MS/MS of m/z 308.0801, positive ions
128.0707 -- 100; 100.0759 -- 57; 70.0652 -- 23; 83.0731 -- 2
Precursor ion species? [M+H]+. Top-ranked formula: C14H14ClN3O3. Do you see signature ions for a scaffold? 70.0652 = pyrrolinium (proline/pyrrolidine immonium). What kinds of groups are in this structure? carboxylic acid, tertiary amine, benzene ring, pyrrolidine, aryl chloride. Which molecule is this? (2R)-1-{[3-(3-chlorophenyl)-1,2,4-oxadiazol-5-yl]methyl}pyrrolidine-2-carboxylic acid. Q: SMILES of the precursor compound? O=C(O)C1CCCN1Cc1nc(-c2cccc(Cl)c2)no1. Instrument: Bruker timsTOF Pro 2. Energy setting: 20/40/60 eV combined. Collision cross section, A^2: 174.5.
